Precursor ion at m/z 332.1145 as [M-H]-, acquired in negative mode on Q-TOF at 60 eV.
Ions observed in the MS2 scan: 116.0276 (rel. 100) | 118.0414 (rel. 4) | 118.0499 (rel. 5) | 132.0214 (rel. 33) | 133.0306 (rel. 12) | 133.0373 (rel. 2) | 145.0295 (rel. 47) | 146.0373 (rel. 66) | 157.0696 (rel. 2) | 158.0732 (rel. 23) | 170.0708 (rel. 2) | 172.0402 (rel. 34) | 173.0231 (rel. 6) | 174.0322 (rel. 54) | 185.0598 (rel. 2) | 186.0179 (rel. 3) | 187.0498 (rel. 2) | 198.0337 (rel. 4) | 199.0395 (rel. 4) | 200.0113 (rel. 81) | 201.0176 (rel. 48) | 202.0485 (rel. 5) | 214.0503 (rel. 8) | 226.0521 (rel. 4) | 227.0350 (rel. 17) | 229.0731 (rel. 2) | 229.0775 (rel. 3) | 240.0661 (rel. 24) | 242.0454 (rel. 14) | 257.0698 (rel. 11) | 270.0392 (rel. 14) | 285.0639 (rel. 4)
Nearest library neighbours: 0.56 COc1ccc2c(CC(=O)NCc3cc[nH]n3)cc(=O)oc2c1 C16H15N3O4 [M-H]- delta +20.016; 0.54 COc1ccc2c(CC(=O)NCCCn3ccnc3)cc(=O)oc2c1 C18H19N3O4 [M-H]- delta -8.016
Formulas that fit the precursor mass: C12H22F3NO4S (-1.2 ppm), C17H19NO6 (+1.6 ppm), C11H20F4N3O2P (-3.5 ppm), C9H23N3O8S (+3.6 ppm); 59 CHNOPSFCl formulas within 10 ppm
Elemental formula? C17H19NO6
Exercise: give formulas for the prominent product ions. 201.0176 C11H5O4-, 200.0113 C11H4O4-, 174.0322 C10H6O3-, 172.0402 C10H6NO2-, 146.0373 C9H6O2-, 145.0295 C9H5O2-, 132.0214 C8H4O2-, 116.0276 C8H4O-
Structure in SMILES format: C(=O)(OC)C(C)(C)NC(=O)Cc1cc(=O)oc2cc(OC)ccc12
